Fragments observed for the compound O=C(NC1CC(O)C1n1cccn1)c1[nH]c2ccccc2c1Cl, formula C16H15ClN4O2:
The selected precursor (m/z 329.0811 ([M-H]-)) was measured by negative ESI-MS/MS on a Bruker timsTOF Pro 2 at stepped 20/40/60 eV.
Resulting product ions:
329.0800 (100), 311.0655 (9), 219.0320 (22), 150.0119 (76), 150.0064 (10)
